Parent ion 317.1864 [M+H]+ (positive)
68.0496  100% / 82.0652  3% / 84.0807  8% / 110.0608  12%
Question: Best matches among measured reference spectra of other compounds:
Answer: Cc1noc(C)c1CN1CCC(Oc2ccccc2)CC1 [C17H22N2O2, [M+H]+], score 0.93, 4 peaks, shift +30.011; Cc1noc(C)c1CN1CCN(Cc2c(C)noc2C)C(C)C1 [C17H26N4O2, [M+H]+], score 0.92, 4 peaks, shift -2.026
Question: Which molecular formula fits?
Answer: C18H24N2O3
Question: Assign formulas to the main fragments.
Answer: 110.0608 C6H8NO+; 84.0807 C5H10N+; 68.0496 C4H6N+
Question: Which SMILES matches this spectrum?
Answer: COc1ccc(OC2CCN(Cc3c(C)noc3C)CC2)cc1
Question: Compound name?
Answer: 1-[(3,5-dimethyl-1,2-oxazol-4-yl)methyl]-4-(4-methoxyphenoxy)piperidine
Question: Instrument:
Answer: Bruker timsTOF Pro 2
Question: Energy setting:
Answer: 60 eV
Question: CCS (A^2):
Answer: 183.8
